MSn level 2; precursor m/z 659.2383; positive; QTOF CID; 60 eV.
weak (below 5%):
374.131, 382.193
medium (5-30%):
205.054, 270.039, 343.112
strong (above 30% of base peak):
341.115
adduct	[2M+Na]+
formula	C16H19ClN4O
